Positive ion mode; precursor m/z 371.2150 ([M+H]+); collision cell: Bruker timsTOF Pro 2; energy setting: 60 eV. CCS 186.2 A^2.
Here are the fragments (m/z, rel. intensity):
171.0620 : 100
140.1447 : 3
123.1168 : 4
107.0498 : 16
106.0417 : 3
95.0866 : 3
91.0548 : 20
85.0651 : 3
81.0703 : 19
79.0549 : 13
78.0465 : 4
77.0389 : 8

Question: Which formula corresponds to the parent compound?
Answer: C19H28F2N2O3
Question: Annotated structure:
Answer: CC(C)(C)C1OCCC1CNC(=O)NCc1cccc(OCC(F)F)c1
